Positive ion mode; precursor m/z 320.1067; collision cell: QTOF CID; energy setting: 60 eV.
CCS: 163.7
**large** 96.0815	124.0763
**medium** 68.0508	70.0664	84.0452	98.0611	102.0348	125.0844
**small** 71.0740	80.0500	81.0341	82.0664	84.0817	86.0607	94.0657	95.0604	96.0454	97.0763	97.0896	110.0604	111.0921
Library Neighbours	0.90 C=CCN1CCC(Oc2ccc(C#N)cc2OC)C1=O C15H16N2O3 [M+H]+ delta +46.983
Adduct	[M+H]+
Candidate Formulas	C15H17N3O3S (+1.1 ppm), C12H15F6NO2 (-4.0 ppm), C12H16ClF2N5O (-5.4 ppm); 59 CHNOPSFCl formulas within 10 ppm
Formula	C15H17N3O3S
Fragments	125.0844 C7H11NO+, 124.0763 C7H10NO+, 96.0815 C6H10N+
Diagnostic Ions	70.0664 = pyrrolinium (proline/pyrrolidine immonium)
Smiles	C=CCN1CCC(N(C)S(=O)(=O)c2ccccc2C#N)C1=O
